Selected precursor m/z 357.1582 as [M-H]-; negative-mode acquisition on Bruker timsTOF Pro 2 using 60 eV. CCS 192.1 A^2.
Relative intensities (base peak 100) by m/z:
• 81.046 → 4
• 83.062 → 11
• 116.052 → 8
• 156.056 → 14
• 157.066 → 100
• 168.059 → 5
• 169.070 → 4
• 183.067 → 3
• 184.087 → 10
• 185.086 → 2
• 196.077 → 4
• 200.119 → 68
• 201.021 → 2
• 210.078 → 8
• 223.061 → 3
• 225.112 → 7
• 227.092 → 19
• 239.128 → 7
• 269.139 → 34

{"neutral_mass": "358.1641", "precursor_ion": "C18H21N4O4-", "fragments": "269.139 C15H17N4O-; 227.092 C12H11N4O-; 200.119 C12H14N3-; 184.087 C11H10N3-; 156.056 C9H6N3-", "formula": "C18H22N4O4", "rdbe": "10", "groups": "carboxylic acid; amide; pyridine; morpholine; pyrazole", "smiles": "CC(C)n1ncc2c(C(=O)N3CCOC(C(=O)O)C3)cc(C3CC3)nc21"}
